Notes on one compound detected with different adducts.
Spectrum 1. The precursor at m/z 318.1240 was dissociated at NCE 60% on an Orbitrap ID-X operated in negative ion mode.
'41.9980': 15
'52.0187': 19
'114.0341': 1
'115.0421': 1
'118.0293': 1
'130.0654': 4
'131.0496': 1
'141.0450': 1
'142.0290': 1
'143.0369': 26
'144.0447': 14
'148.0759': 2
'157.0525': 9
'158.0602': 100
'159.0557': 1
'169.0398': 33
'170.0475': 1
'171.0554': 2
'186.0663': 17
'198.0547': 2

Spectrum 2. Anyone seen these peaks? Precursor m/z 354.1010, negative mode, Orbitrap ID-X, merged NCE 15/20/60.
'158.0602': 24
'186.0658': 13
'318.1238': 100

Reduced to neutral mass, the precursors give 319.1313 from 318.1240 as [M-H]-, 319.1316 from 354.1010 as [M+Cl]-.
Question: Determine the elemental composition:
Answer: C19H17N3O2
Question: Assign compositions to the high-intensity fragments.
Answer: from the [M-H]- precursor, 186.0663 C10H8N3O-, 169.0398 C10H5N2O-, 158.0602 C10H8NO-, 143.0369 C9H5NO-, 52.0187 C3H2N-
Question: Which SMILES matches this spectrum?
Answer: c1cccc(CCC(=O)NN=Cc2ccc3cccc(O)c3n2)c1
Question: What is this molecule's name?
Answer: N'-((8-Hydroxy-2-quinolinyl)methylene)-3-phenylpropanohydrazide
